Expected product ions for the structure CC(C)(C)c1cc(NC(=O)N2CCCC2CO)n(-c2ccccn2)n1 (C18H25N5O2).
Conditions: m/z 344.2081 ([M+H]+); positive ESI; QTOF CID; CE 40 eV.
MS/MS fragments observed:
[102.0919,10] [C5H12NO+] / [144.0563,5] [C8H6N3+] / [187.0619,21] [C9H7N4O+] / [228.1018,3] / [243.1246,100] [C13H15N4O+]
Collision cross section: 189.7
